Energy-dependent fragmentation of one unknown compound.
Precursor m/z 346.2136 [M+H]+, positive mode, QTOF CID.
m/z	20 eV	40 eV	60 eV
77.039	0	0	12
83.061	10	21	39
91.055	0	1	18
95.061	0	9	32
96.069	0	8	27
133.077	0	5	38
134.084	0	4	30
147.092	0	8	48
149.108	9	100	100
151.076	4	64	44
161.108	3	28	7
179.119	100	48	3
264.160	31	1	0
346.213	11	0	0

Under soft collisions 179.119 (C10H15N2O+) leads; under hard collisions 149.108 (C9H13N2+) leads.
Formula: C19H27N3O3. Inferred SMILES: COc1cc(CNC(c2nccn2C)C2CCOCC2)cc(OC)c1.
